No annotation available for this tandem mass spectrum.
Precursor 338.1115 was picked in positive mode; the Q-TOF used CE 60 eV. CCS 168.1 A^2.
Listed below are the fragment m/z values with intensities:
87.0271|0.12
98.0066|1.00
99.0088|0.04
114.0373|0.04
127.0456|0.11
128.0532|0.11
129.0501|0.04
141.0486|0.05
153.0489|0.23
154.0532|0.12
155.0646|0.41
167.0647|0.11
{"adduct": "[M+H]+", "formula": "C14H19N5OS2", "smiles": "Cc1nc(N2CCN(C(=O)NCc3nccs3)CC2)sc1C"}
